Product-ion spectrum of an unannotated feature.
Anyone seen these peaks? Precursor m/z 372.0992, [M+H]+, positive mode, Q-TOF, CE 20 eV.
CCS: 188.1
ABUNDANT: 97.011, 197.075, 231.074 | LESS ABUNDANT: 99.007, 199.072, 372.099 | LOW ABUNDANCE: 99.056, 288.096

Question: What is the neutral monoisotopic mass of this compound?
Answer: 371.0915
Question: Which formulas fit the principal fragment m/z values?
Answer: 231.074 C10H10F3N2O+
Question: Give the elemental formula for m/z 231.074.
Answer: C10H10F3N2O+
Question: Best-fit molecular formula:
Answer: C16H16F3N3O2S
Question: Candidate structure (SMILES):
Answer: CN(CC(=O)NCc1cccs1)CC(=O)Nc1ccc(F)c(F)c1F
